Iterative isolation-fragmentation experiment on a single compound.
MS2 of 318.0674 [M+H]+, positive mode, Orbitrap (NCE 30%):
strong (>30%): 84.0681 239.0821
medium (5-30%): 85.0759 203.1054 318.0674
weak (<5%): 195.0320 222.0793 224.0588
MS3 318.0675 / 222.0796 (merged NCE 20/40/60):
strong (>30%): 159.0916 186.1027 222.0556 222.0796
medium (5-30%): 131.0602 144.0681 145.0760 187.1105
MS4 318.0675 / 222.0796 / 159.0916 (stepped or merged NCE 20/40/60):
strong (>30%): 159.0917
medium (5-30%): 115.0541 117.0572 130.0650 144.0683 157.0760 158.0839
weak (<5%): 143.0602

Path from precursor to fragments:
C12H17ClN3O3S+, minus CH4O3S gives C11H13ClN3+, minus CH2ClN gives C10H11N2+
Q: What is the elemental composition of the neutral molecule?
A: C12H16ClN3O3S
Q: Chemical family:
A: Sulfanilides
Q: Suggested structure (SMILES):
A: Cc1c(OCC2=NCCN2)ccc(Cl)c1NS(C)(=O)=O
Q: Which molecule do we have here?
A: Dabuzalgron
